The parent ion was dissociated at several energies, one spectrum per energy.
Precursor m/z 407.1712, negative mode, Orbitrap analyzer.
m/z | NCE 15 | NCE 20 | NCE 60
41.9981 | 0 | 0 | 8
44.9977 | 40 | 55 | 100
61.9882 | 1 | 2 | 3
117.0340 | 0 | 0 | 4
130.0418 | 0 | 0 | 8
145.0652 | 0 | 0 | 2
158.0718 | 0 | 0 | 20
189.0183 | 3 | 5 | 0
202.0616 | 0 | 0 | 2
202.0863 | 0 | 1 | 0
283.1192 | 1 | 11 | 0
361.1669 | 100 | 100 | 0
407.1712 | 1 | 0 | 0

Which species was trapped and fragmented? [M+HCOO]-
Give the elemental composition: C21H22N4O2
Predicted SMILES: Cn1cc(C(=O)NCC2(C(O)c3ccccc3)CC2)c(-c2cccnc2)n1
